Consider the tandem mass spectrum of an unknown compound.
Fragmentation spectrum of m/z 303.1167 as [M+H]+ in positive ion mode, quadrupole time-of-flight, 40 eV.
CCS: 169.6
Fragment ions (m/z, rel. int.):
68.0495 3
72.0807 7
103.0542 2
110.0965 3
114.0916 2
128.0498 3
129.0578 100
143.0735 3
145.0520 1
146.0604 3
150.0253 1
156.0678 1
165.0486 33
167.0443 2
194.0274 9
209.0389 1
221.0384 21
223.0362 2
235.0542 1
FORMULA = C16H18N2O2S
SMILES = CC1(C)C2CN(S(=O)(=O)c3cccc4ccncc34)CC21
